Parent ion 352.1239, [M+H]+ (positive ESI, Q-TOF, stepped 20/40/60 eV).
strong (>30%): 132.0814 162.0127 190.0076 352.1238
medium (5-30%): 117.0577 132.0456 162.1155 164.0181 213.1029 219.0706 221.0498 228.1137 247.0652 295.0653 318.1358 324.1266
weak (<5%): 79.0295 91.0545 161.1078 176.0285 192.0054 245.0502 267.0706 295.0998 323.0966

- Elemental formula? C18H17N5OS
- Give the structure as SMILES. CN1CCN(C(=O)c2cnc(-c3ncccn3)s2)c2ccccc2C1
